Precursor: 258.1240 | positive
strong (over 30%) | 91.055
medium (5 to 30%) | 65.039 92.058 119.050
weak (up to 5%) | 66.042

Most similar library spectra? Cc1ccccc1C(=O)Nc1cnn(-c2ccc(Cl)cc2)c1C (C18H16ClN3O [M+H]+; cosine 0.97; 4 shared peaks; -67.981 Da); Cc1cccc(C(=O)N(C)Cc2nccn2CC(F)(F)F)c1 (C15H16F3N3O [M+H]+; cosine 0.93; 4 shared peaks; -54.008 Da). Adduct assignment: [M+H]+. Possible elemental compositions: C6H17ClFN7O (0.0 ppm), C14H15N3O2 (+1.2 ppm), C9H18F3N3S (-2.4 ppm), C7H20FN5S2 (+9.0 ppm); 17 CHNOPSFCl formulas within 10 ppm. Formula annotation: C14H15N3O2. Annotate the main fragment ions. 119.050 C8H7O+, 91.055 C7H7+. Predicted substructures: amide; benzene ring. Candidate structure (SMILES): Cc1ccccc1C(=O)NC1(c2ncon2)CCC1. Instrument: Bruker timsTOF Pro 2. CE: 60 eV. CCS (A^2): 155.0.
